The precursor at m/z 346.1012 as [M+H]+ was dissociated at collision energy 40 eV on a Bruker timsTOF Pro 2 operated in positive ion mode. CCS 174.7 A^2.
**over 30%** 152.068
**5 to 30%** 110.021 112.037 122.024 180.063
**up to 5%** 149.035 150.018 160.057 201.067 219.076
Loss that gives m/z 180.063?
C7H6N2O3
Neutral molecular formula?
C14H14F3N3O4
Note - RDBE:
8
Can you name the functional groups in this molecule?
carboxylic acid; amide; lactam; pyridine; trifluoromethyl
Output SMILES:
O=C(O)c1ccc(C(=O)NC2CCCN(CC(F)(F)F)C2=O)nc1
Which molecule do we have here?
6-{[2-oxo-1-(2,2,2-trifluoroethyl)piperidin-3-yl]carbamoyl}pyridine-3-carboxylic acid
